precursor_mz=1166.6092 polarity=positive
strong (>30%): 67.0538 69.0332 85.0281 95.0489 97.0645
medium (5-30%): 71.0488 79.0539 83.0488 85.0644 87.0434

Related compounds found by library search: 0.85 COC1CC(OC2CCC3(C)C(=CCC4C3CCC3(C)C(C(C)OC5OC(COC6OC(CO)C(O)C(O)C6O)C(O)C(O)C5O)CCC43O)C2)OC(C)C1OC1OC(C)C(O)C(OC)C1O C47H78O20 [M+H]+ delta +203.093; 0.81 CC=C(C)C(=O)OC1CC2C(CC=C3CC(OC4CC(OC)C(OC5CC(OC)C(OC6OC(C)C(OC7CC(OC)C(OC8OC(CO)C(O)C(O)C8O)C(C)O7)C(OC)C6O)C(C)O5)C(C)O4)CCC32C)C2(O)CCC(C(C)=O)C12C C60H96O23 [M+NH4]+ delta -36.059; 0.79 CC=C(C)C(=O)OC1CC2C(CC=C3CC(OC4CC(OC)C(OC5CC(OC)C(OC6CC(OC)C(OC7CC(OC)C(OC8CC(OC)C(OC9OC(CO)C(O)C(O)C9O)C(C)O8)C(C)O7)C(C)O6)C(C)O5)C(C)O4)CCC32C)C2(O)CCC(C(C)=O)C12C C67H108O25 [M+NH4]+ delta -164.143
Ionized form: [M+NH4]+
Neutral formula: C59H88O22
Annotate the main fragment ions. 87.0434 C4H7O2+, 85.0281 C4H5O2+, 79.0539 C6H7+, 69.0332 C4H5O+, 67.0538 C5H7+
m/z 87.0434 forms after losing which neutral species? C55H85NO20
Functional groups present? ester; alcohol; methoxy; glycoside; benzene ring; steroid-type tetracycle
Propose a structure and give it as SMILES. COC1CC(OC2CCC3(C)C(=CCC4C3C(OC(C)=O)C(OC(=O)C=Cc3ccccc3)C3(C)C(C(C)O)CCC43O)C2)OC(C)C1OC1CC(OC)C(OC2OC(C)C(OC3OC(CO)C(O)C(O)C3O)C(OC)C2O)C(C)O1
Instrument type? Orbitrap ID-X
Collision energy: NCE 60
